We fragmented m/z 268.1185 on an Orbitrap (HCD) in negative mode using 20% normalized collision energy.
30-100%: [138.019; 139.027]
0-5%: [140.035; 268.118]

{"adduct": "[M-H]-", "formula": "C13H19NO5", "smiles": "COC(O)(CC(C)C)C1Oc2cc(C)[nH]c(=O)c2O1"}
